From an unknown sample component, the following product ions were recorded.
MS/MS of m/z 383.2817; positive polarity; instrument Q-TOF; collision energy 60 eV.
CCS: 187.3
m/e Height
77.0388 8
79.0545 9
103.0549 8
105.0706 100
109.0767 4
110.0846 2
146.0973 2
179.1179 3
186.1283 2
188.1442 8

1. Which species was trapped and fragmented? [M+H]+
2. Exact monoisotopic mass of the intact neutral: 382.2733
3. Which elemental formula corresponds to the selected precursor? C23H35N4O+
4. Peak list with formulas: 188.1442 C13H18N+, 109.0767 C6H9N2+, 105.0706 C8H9+, 103.0549 C8H7+, 79.0545 C6H7+, 77.0388 C6H5+
5. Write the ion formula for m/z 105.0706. C8H9+
6. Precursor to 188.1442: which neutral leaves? C10H17N3O
7. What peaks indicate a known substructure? 77.0388 = phenyl
8. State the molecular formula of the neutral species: C23H34N4O
9. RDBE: 9
10. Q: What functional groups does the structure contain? secondary amine; tertiary amine; benzene ring; piperidine; imidazole
11. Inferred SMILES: CCn1ccnc1C1OCCCC1NC1CCN(CCc2ccccc2)CC1
